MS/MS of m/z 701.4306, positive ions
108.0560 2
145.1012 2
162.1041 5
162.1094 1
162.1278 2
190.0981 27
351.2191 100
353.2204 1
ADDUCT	[2M+H]+
FORMULA	C21H26N4O
SMILES	CC1CC(c2ccccc2)N(C(=O)C2CCN(c3cnccn3)CC2)C1
INSTRUMENT	Bruker timsTOF Pro 2
COLLISION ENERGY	stepped 20/40/60 eV
CCS	265.8
